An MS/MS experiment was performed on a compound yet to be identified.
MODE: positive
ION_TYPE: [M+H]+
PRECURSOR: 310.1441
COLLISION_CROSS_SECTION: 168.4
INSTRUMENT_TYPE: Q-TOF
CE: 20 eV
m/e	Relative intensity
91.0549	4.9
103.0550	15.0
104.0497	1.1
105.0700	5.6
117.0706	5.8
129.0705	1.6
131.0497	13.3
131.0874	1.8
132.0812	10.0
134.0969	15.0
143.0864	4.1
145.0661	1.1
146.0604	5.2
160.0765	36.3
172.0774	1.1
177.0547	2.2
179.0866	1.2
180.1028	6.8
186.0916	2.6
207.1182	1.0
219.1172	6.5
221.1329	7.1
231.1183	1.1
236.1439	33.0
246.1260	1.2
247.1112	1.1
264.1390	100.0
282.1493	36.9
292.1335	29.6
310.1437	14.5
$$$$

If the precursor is [M+H]+, then M = 310.1441 - 1.0073 = 309.1368 Da.
Of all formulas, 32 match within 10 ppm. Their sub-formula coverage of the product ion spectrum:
C10H21FN5O3P +0.7 ppm, 89%
C19H19NO3 +1.1 ppm, 99%
C13H20N5O2P +4.4 ppm, 99%
Rather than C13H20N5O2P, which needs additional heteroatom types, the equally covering C19H19NO3 is selected (+1.1 ppm, RDBE 11).
Consistent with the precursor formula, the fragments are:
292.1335 C19H18NO2+, loss of water (H2O)
282.1493 C18H20NO2+, loss of carbon monoxide (CO)
264.1390 C18H18NO+, loss of formic acid (or H2O + CO) (CH2O2)
236.1439 C17H18N+, loss of C2H2O3
160.0765 C10H10NO+, loss of C9H10O2
Likely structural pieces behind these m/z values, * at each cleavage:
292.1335 *C(=O)C(C)(CNC(=O)C1Cc2ccccc21)c1ccccc1
264.1390 *C(C)(CNC(=O)C1Cc2ccccc21)c1ccccc1
160.0765 *CNC(=O)C1Cc2ccccc21
It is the C19H19NO3 compound drawn as CC(CNC(=O)C1Cc2ccccc21)(C(=O)O)c1ccccc1.
